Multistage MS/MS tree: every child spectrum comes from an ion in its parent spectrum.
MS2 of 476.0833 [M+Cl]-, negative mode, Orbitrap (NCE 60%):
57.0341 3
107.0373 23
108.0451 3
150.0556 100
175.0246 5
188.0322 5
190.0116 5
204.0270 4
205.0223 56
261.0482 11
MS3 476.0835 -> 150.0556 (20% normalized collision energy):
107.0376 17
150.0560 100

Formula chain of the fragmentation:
C19H18ClF3N3O6- -(C11H10ClF3N2O4)-> C8H8NO2-
Q: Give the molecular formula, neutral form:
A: C19H18F3N3O6
Q: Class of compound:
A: Benzene and substituted derivatives / Anilides
Q: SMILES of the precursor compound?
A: CC(=O)Nc1ccc(OCC(C)(O)C(=O)Nc2ccc([N+](=O)[O-])c(C(F)(F)F)c2)cc1
Q: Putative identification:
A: Andarine
